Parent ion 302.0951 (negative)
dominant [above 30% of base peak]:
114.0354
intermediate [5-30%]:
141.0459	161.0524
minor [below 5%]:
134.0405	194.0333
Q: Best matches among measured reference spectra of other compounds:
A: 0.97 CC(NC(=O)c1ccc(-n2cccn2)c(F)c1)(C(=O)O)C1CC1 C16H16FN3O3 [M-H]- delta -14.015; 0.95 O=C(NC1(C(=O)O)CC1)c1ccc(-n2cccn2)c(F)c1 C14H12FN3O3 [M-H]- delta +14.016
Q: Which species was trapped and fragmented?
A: [M-H]-
Q: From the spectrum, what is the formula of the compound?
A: C15H14FN3O3
Q: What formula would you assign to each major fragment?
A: 161.0524 C9H6FN2-, 141.0459 C9H5N2-
Q: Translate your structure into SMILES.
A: O=C(NC1(C(=O)O)CCC1)c1ccc(-n2cccn2)c(F)c1
Q: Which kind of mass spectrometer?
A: Bruker timsTOF Pro 2
Q: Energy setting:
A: 60 eV
Q: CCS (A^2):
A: 175.1
